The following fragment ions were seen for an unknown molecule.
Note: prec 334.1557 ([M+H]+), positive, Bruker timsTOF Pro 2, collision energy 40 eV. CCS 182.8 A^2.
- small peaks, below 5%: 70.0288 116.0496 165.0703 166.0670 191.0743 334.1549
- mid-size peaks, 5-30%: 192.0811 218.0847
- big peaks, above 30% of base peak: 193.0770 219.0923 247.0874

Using [M+H]+, the arithmetic 334.1557 - 1.0073 gives 333.1484 Da for M.
We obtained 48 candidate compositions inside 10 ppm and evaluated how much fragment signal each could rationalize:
C20H19N3O2 +2.1 ppm, 98%
C12H20F5N3O2 +2.6 ppm, 97%
C10H17F2N9O2 +3.3 ppm, 94%
C12H23N5O4S +4.0 ppm, 99%
C13H16FN9O +6.7 ppm, 100%
Equal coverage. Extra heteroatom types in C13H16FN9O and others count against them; C20H19N3O2 stands (+2.1 ppm, RDBE 13).
Main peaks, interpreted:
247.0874 C16H11N2O+, loss of morpholine (C4H9NO)
219.0923 C15H11N2+, loss of C5H9NO2
218.0847 C15H10N2+, loss of C5H10NO2
Proposed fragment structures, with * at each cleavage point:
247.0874 *C(=O)c1cccc(-n2nccc2-c2ccccc2)c1
219.0923 *c1cccc(-n2nccc2-c2ccccc2)c1
218.0847 *c1cccc(-n2nccc2-c2ccccc2)c1
With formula C20H19N3O2, the structure that explains the spectrum is O=C(c1cccc(-n2nccc2-c2ccccc2)c1)N1CCOCC1.
